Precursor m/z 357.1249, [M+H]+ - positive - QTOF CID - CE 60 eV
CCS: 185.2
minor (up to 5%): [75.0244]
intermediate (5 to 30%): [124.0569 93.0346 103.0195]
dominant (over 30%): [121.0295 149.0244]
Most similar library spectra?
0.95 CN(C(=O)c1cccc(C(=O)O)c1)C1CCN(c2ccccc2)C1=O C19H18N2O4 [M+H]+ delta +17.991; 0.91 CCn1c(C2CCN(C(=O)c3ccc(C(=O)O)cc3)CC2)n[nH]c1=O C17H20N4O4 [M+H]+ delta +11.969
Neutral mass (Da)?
356.1172
MolecularFormula:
C19H17FN2O4
Neutral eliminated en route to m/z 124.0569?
C12H11NO4
Give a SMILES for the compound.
CN(C(=O)c1cccc(C(=O)O)c1)C1CCN(c2ccccc2F)C1=O
